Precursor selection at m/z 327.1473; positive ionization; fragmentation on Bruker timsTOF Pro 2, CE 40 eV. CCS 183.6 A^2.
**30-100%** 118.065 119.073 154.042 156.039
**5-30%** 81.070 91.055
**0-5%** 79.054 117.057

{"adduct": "[M+H]+", "neutral_mass": "326.1397", "formula": "C16H23ClN2O3", "fragments": "154.042 C8H9ClN+; 119.073 C8H9N+; 118.065 C8H8N+; 91.055 C7H7+; 81.070 C6H9+", "smiles": "COC(CNC(=O)NC1CCC(O)CC1)c1ccc(Cl)cc1"}
